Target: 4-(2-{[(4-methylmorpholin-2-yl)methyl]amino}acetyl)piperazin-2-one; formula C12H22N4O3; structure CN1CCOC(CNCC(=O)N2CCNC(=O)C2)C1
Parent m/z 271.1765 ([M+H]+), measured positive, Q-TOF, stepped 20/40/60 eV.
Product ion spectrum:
strong (>30%): 100.077 271.177
medium (5-30%): 114.091 143.118
weak (<5%): 70.068 72.081 86.061 88.076 142.099
